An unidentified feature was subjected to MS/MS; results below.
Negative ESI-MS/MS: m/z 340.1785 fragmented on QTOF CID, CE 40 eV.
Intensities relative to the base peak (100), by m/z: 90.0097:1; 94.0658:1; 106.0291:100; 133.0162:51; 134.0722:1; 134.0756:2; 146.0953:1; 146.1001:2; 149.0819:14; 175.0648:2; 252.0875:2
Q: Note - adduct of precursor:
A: [M-H]-
Q: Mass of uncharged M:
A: 341.1852
Q: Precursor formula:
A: C18H22N5O2-
Q: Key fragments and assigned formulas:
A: 149.0819 C7H9N4-; 133.0162 C5HN4O-
Q: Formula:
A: C18H23N5O2
Q: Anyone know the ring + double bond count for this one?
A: 10
Q: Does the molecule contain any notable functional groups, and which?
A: alcohol; nitrile; urea; benzene ring; pyrazole
Q: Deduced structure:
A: Cc1ccc(CN(CCO)C(=O)Nc2nn(C(C)C)cc2C#N)cc1
